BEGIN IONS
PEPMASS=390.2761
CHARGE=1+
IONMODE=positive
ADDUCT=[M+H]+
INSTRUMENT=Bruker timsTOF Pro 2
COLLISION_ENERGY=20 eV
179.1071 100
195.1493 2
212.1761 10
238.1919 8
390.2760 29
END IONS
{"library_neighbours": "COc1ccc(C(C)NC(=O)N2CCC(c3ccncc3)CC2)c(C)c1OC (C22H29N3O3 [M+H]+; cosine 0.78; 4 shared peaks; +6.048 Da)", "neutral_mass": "389.2678", "candidate_formulas": "C21H40ClNO3 (-2.2 ppm), C22H35N3O3 (+2.5 ppm), C20H37F2N3S (+3.1 ppm), C20H34F3N3O (+8.8 ppm); 22 CHNOPSFCl formulas within 10 ppm", "formula": "C22H35N3O3", "precursor_ion": "C22H36N3O3+", "smiles": "COc1ccc(C(C)NC(=O)N2CCC(N3CCCCC3)CC2)c(C)c1OC"}
